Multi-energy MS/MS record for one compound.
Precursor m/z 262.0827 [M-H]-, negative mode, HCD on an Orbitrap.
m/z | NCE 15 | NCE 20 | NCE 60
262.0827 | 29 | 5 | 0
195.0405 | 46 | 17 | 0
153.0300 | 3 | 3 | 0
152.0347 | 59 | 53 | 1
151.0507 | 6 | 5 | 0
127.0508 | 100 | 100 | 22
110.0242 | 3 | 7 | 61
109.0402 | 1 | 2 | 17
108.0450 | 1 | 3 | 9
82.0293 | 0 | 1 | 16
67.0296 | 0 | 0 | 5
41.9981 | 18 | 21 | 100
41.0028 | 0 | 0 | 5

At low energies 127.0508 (C5H7N2O2-) dominates the spectrum; 41.9981 (CNO-) does so at high energies.
Top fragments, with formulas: 127.0508 C5H7N2O2-; 110.0242 C5H4NO2-; 109.0402 C5H5N2O-; 82.0293 C4H4NO-; 41.9981 CNO-. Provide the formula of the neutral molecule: C12H13N3O4. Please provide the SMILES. O=C1CCC(NC(=O)c2conc2C2CC2)C(=O)N1. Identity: 3-cyclopropyl-N-(2,6-dioxopiperidin-3-yl)-1,2-oxazole-4-carboxamide.
